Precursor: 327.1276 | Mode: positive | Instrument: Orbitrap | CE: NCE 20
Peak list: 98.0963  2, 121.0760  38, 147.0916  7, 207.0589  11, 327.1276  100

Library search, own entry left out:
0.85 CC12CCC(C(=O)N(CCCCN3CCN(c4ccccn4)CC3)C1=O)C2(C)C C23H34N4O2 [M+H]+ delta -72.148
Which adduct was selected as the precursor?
[M+H]+
Exact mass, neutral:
326.1201
Candidate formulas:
C17H18N4OS (+0.6 ppm), C13H21ClF2N2O3 (-1.7 ppm), C15H20FN2O3P (+2.3 ppm); 25 CHNOPSFCl formulas within 5 ppm
Top-ranked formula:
C17H18N4OS
Proposed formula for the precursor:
C17H19N4OS+
Main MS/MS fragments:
207.0589 C10H11N2OS+; 147.0916 C9H11N2+; 121.0760 C7H9N2+
Proposed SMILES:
COc1ccc2sc(N3CCN(c4ccccn4)CC3)nc2c1
